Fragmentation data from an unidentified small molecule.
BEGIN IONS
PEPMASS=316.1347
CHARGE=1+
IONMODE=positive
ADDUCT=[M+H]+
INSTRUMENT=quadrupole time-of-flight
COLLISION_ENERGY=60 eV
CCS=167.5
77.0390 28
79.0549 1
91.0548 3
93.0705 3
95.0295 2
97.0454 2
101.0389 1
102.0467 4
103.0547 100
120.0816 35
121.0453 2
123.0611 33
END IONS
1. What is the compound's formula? C18H18FNO3
2. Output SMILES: CC(C(=O)NC(Cc1ccccc1)C(=O)O)c1ccccc1F
